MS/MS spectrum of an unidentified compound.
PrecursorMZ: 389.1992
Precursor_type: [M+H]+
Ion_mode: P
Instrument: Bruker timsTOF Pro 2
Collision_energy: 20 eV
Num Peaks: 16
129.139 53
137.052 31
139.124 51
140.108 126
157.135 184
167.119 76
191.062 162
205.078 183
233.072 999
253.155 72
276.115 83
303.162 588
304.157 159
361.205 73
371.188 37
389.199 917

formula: C20H25FN4O3
name: 1-ethyl-4-{4-[3-(4-fluorophenyl)-1,2,4-oxadiazol-5-yl]butanoyl}-3,3-dimethylpiperazin-2-one
smiles: CCN1CCN(C(=O)CCCc2nc(-c3ccc(F)cc3)no2)C(C)(C)C1=O
